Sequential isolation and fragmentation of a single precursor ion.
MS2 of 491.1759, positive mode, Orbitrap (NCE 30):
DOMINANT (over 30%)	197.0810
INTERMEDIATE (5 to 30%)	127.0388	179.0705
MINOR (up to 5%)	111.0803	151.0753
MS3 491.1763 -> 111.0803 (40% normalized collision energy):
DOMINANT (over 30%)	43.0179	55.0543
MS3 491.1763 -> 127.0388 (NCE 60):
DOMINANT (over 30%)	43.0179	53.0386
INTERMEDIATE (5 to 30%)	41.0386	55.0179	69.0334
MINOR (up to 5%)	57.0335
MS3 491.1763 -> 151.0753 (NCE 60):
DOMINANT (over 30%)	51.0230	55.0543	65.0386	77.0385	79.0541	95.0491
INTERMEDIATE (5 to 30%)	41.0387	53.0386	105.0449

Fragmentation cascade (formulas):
C21H31O13+ -(C14H20O12)-> C7H11O+
C21H31O13+ -(C15H24O10)-> C6H7O3+
C21H31O13+ -(C12H20O11)-> C9H11O2+
{"adduct": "[M+H]+", "formula": "C21H30O13", "smiles": "C=CC1C(OC2OC(COC3OCC(O)(CO)C3O)C(O)C(O)C2O)OC=C2C(=O)OCCC21", "name": "6'-O-beta-D-Apiofuranosylsweroside", "main_family": "Caprifoliaceae"}
